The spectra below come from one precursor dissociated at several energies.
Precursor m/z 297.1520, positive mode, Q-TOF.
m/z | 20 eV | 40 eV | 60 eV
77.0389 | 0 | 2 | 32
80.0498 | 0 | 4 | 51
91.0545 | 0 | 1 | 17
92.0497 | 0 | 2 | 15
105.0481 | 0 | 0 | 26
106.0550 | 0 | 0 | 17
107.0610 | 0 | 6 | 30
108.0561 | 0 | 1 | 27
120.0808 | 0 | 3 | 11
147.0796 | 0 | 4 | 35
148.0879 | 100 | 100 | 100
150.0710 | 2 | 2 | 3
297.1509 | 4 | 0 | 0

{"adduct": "[M+H]+", "fragments": "148.0879 C8H10N3+, 147.0796 C8H9N3+, 91.0545 C7H7+, 77.0389 C6H5+", "formula": "C17H17FN4", "smiles": "Cc1n[nH]c2ncc(CN3CCCc4ccc(F)cc43)cc12"}
